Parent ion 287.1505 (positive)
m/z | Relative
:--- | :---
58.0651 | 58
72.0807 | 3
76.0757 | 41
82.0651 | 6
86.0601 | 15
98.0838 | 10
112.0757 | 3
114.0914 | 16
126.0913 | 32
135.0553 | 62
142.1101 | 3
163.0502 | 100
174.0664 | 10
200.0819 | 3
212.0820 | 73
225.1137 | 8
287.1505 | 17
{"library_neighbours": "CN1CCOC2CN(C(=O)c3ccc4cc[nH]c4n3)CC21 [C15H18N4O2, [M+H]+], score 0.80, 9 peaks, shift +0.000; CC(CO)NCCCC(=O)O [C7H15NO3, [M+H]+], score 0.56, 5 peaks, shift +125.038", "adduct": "[M+H]+", "neutral_mass": "286.1430", "formula": "C15H18N4O2", "precursor_ion": "C15H19N4O2+", "fragments": "212.0820 C12H10N3O+; 135.0553 C7H7N2O+; 126.0913 C7H12NO+; 76.0757 C3H10NO+; 58.0651 C3H8N+", "smiles": "Cc1nc(C(=O)N2CC3OCCN(C)C3C2)ccc1C#N", "instrument": "Orbitrap ID-X", "collision_energy": "30% (normalized)"}
